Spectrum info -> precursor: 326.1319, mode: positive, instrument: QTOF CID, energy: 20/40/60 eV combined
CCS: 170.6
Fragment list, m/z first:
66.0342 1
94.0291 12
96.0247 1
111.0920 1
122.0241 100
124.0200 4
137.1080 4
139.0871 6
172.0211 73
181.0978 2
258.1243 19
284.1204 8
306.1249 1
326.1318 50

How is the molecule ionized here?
[M+H]+
Losses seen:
C2H2O (ketene) to 284.1204
Candidate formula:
C15H17F2N3O3
Annotated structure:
CC(=O)N1CC2CN(C(=O)c3ccc(OC(F)F)nc3)CC2C1
